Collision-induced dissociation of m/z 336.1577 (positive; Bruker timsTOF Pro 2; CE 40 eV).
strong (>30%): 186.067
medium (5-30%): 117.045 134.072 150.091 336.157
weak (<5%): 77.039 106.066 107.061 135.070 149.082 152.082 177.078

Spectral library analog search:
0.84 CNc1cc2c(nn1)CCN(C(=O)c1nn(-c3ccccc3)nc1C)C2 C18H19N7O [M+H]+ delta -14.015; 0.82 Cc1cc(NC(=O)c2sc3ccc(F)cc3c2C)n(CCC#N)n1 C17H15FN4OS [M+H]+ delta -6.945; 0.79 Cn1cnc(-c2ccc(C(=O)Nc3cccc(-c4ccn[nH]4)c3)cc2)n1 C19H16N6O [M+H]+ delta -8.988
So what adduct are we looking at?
[M+H]+
Monoisotopic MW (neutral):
335.1495
Which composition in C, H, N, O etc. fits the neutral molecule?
C17H17N7O
What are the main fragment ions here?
186.067 C10H8N3O+; 134.072 C7H8N3+; 117.045 C7H5N2+
From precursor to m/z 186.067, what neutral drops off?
C7H10N4
What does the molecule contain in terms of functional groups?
amide; benzene ring
Give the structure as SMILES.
Cc1nn(-c2ccccc2)nc1C(=O)N1CCc2nnc(N)cc2C1
